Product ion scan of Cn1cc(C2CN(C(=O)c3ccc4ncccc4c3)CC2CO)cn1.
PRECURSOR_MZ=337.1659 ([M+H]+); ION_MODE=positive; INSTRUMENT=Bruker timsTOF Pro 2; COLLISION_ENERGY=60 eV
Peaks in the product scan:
major [> 30 %]: [128.0496 [C9H6N+]	129.0573 [C9H7N+]	130.0657 [C9H8N+]	156.0449 [C10H6NO+]]
moderate [5–30 %]: [95.0598 [C5H7N2+]	101.0391	103.0544	158.0598 [C10H8NO+]]
